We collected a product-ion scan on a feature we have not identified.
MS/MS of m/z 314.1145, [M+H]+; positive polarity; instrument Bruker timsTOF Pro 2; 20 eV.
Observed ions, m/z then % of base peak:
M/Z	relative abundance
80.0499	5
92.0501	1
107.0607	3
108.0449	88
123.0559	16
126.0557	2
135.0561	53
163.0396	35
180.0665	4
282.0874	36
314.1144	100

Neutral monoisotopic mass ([M+H]+): 314.1145 - 1.0073 = 313.1072 Da
10 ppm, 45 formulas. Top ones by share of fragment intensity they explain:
C16H15N3O4 +3.1 ppm, 100%
C11H16ClN7O2 +5.8 ppm, 100%
C10H16N7O3P +6.4 ppm, 100%
C9H12FN9O3 +8.0 ppm, 100%
Candidate C16H15N3O4 preferred (+3.1 ppm, RDBE 11); candidates such as C11H16ClN7O2 achieve the same coverage only with more heteroatom kinds.
Consistent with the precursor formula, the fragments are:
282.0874 C15H12N3O3+, loss of methanol (CH4O)
180.0665 C9H10NO3+, loss of C7H6N2O
163.0396 C9H7O3+, loss of C7H9N3O
135.0561 C7H7N2O+, loss of C9H9NO3
123.0559 C6H7N2O+, loss of C10H9NO3
108.0449 C6H6NO+, loss of C10H10N2O3
107.0607 C6H7N2+, loss of C10H9NO4
Bond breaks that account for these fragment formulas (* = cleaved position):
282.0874 *C(=O)c1ccc(C(=O)N2CCc3nc[nH]c(=O)c3C2)cc1
180.0665 *N(*)C(=O)c1ccc(C(=O)OC)cc1
163.0396 *C(=O)c1ccc(C(=O)OC)cc1
135.0561 *CCc1nc[nH]c(=O)c1C*
Annotation: COC(=O)c1ccc(C(=O)N2CCc3nc[nH]c(=O)c3C2)cc1, C16H15N3O4
